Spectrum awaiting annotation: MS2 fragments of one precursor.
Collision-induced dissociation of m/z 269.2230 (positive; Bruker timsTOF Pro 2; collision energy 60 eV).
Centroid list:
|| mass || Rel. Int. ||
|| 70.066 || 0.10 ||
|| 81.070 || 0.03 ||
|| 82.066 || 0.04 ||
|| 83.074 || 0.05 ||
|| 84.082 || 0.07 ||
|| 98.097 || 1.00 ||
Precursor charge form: [M+H]+
Based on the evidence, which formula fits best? C15H28N2O2
Give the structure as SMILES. N(CC)(CC(=O)NCC1CCOC1C(C)C)C1CC1
